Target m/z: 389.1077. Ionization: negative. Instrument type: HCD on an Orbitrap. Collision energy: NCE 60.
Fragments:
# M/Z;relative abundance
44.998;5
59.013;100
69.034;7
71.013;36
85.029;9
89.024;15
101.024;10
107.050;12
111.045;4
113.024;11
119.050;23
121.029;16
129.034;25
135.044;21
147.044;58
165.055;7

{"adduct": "[M-H]-", "fragments": "147.044 C9H7O2-, 135.044 C8H7O2-, 129.034 C9H5O-, 121.029 C7H5O2-, 119.050 C8H7O-, 89.024 C3H5O3-, 71.013 C3H3O2-, 59.013 C2H3O2-", "formula": "C16H22O11", "rdbe": "6", "class": "Lipids and lipid-like molecules > Prenol lipids", "np_class": "Terpenoids / Monoterpenoids / Iridoids monoterpenoids", "groups": "carboxylic acid, alcohol, glycoside", "smiles": "O=C(O)C1=COC(OC2OC(CO)C(O)C(O)C2O)C2C1C=CC2(O)CO", "name": "Monotropein"}
